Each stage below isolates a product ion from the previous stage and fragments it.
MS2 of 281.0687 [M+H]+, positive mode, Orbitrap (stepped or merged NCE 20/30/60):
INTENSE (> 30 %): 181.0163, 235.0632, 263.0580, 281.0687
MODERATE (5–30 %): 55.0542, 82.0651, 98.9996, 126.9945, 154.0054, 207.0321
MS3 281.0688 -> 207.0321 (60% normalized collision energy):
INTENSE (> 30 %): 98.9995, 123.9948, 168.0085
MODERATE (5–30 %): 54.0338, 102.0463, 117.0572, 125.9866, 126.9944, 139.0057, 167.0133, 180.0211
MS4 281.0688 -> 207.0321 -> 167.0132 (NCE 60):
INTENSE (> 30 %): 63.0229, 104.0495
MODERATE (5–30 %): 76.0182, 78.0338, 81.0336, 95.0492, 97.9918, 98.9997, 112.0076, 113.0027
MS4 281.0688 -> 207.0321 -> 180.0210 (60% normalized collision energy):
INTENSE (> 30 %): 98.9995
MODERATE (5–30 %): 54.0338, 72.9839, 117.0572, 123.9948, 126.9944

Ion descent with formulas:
C13H14ClN2O3+ -(C3H6O2)-> C10H8ClN2O+ -(C2H2N)-> C8H6ClNO+
C13H14ClN2O3+ -(C3H6O2)-> C10H8ClN2O+ -(CHN)-> C9H7ClNO+
Based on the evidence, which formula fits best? C13H13ClN2O3
Deduced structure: O=C(O)C1CCN(c2noc3ccc(Cl)cc23)CC1
Identified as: 1-(5-chloro-1,2-benzoxazol-3-yl)piperidine-4-carboxylic acid
